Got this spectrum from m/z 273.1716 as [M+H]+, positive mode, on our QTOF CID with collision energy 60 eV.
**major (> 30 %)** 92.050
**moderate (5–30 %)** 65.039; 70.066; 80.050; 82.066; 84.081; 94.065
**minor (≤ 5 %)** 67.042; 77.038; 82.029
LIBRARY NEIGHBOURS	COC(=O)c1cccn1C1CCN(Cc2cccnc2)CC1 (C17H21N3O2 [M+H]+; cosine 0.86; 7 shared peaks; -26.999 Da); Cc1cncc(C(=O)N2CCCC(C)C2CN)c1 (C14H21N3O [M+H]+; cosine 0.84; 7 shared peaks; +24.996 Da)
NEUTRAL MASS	272.1637
FORMULA	C15H20N4O
FRAGMENTS	94.065 C6H8N+, 92.050 C6H6N+, 65.039 C5H5+
SMILES	c1(CN(Cc2cccnc2)CC2CCNC2)ccon1
